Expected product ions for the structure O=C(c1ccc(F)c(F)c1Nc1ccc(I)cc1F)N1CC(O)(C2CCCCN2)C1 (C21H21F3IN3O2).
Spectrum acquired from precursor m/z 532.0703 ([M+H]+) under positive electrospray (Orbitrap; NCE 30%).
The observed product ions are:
56.0493 <36> [C3H6N+] | 83.0727 <21> [C5H9N+] | 84.0804 <1000> [C5H10N+] | 95.0852 <49> [C7H11+] | 96.0805 <21> [C6H10N+] | 98.0961 <28> [C6H12N+] | 110.0961 <76> [C7H12N+] | 112.1118 <113> [C7H14N+] | 122.0962 <168> [C8H12N+] | 126.0911 <34> [C7H12NO+] | 137.1071 <35> [C8H13N2+] | 139.1227 <104> [C8H15N2+] | 140.1068 <185> [C8H14NO+] | 157.1334 <65> [C8H17N2O+] | 249.0399 <983> [C13H6F3NO+] | 375.9449 <27> [C13H6F3INO+]
